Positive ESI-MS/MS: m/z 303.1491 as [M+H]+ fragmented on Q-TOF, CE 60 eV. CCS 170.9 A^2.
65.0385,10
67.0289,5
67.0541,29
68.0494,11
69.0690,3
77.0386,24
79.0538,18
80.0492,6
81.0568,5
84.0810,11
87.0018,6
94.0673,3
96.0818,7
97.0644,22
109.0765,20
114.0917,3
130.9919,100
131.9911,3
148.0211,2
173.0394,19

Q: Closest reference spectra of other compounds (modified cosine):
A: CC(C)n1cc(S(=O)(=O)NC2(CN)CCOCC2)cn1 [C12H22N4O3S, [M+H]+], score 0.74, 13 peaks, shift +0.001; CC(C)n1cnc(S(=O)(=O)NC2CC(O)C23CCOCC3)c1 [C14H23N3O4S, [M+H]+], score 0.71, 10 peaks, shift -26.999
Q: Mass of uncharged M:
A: 302.1413
Q: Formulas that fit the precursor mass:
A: C12H22N4O3S (+1.9 ppm), C10H24FN2O5P (+3.8 ppm), C17H19FN2O2 (-4.1 ppm); 31 CHNOPSFCl formulas within 10 ppm
Q: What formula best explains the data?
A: C12H22N4O3S
Q: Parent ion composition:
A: C12H23N4O3S+
Q: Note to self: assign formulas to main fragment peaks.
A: 130.9919 C3H3N2O2S+, 109.0765 C6H9N2+, 97.0644 C6H9O+, 77.0386 C6H5+, 67.0541 C5H7+
Q: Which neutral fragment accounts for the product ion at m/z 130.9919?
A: C9H20N2O
Q: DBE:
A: 4
Q: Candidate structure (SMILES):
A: CC(C)n1cnc(S(=O)(=O)NC2(CN)CCOCC2)c1
Q: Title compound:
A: N-[4-(aminomethyl)oxan-4-yl]-1-(propan-2-yl)-1H-imidazole-4-sulfonamide
